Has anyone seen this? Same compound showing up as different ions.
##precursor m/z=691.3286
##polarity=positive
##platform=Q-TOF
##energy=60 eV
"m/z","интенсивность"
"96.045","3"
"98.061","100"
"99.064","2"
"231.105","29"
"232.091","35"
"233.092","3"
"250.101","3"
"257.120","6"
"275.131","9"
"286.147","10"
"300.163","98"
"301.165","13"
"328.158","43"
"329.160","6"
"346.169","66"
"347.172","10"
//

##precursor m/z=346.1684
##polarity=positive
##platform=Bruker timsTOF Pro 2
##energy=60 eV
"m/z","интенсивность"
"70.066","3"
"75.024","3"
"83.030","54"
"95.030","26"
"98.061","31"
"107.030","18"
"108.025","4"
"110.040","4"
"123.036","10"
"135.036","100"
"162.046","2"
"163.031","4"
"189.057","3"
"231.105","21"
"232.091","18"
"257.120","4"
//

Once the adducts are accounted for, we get 345.1607 from 691.3286 as [2M+H]+; 345.1611 from 346.1684 as [M+H]+.
Formula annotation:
C17H20FN5O2
Annotate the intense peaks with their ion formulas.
from the [2M+H]+ precursor, 286.147 C15H17FN5+, 275.131 C14H16FN4O+, 257.120 C14H14FN4+, 98.061 C5H8NO+
Top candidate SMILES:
CC(C)c1nc(C(=O)NC2CCN(C)C2=O)nn1-c1ccccc1F
